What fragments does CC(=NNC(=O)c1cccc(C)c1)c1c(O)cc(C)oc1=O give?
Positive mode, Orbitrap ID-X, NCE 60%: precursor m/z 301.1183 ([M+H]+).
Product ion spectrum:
**faint (<5%)** 54.0336 124.0390
**moderate (5-30%)** 65.0383
**intense (>30%)** 91.0539 109.0645 119.0489 119.0598
